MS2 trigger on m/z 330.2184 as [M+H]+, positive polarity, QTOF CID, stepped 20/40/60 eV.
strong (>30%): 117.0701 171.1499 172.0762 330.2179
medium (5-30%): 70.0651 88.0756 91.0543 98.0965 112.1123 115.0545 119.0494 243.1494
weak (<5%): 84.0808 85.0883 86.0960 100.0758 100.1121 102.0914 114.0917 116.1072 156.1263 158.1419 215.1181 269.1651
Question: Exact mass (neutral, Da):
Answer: 329.2103
Question: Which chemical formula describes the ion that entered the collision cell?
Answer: C19H28N3O2+
Question: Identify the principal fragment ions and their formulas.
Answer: 243.1494 C15H19N2O+, 172.0762 C11H10NO+, 171.1499 C9H19N2O+, 112.1123 C7H14N+, 98.0965 C6H12N+, 91.0543 C7H7+, 88.0756 C4H10NO+, 70.0651 C4H8N+
Question: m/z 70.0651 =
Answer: C4H8N+
Question: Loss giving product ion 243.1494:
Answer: C4H9NO
Question: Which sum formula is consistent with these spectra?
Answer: C19H27N3O2
Question: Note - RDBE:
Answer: 8
Question: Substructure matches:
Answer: alcohol; tertiary amine; benzene ring; piperazine
Question: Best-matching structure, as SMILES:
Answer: Cc1ccccc1-c1cnc(CN2CCN(CCO)C(C)(C)C2)o1
